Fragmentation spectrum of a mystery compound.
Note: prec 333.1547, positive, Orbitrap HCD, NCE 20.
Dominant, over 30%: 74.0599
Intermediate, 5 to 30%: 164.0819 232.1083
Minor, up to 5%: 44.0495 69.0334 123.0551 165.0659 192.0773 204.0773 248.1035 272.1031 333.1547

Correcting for [M+H]+, the parent compound comes out at 333.1547 - 1.0073 = 332.1474 Da.
For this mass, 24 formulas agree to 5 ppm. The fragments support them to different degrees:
C10H21N8O3P 0.0 ppm, 99%
C16H20N4O4 -3.1 ppm, 100%
C12H16N10O2 +5.0 ppm, 99%
The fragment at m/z 248.1035 argues against C12H16N10O2, since only C16H20N4O4 gives a fit, namely C12H14N3O3+.
Most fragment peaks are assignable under C16H20N4O4, so it is kept (-3.1 ppm, RDBE 9).
So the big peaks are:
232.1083 C12H14N3O2+, loss of C4H7NO2
164.0819 C8H10N3O+, loss of C8H11NO3
74.0599 C3H8NO+, loss of C13H13N3O3
44.0495 C2H6N+, loss of C14H15N3O4
Annotation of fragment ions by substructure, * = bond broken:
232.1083 *Nc1ccc(OCc2noc(C3CC3)n2)cc1
74.0599 *C(N)COC
Verdict: COCC(N)C(=O)Nc1ccc(OCc2noc(C3CC3)n2)cc1 (formula C16H20N4O4).
